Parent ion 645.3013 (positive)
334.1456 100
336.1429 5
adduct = [2M+Na]+
formula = C16H25NO3S
instrument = Bruker timsTOF Pro 2
collision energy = 20 eV
ccs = 252.7
